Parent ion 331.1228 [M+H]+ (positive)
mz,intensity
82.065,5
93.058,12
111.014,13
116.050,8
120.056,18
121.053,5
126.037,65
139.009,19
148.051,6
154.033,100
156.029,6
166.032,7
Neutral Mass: 330.1150
Candidate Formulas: C16H18N4O2S (+1.4 ppm), C13H22ClF3N2S (+3.3 ppm), C13H16F6N2O (-3.5 ppm), C14H17F3N4S (+8.8 ppm), C12H14N10S (+9.6 ppm); 66 CHNOPSFCl formulas within 10 ppm
Formula: C16H18N4O2S
Groups: methoxy; aniline nitrogen; thioether; benzene ring; pyrazole
Smiles: COc1cc(SC)ccc1NCc1cc(-c2cnn(C)c2)no1
Instrument: Bruker timsTOF Pro 2
Collision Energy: 60 eV
Ccs: 185.8
